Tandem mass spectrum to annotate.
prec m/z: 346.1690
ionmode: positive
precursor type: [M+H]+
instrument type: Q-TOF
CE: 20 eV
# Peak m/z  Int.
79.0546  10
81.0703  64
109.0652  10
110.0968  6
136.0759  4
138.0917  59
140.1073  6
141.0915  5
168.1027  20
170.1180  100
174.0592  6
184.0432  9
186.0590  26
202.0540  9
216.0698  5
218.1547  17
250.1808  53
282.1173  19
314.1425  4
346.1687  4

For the [M+H]+ case the neutral comes to 346.1690 - 1.0073 = 345.1617 Da.
Note: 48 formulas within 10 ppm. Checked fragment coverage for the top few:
C16H27NO5S +2.1 ppm, 100%
C14H24FN5O2S -5.1 ppm, 91%
C15H28N3O2PS -6.6 ppm, 91%
Best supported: C16H27NO5S, mass error +2.1 ppm, RDBE 4.
Proposed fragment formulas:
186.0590 C8H12NO2S+, loss of C8H16O3
170.1180 C9H16NO2+, loss of C7H12O3S
168.1027 C9H14NO2+, loss of C7H14O3S
138.0917 C8H12NO+, loss of C8H16O4S
81.0703 C6H9+, loss of C10H19NO5S
Substructures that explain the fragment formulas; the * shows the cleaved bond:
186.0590 *CS(=O)(=O)N1CCC2(CC1)CC2*
170.1180 *N1CCC2(CC1)CC2C(=O)OC
168.1027 *N1CCC2(CC1)CC2C(=O)OC
138.0917 *C(=O)C1CC12CCN(*)CC2
Structure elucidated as COC(=O)C1CC12CCN(S(=O)(=O)CC(OC)C1CCC1)CC2; its formula is C16H27NO5S.
This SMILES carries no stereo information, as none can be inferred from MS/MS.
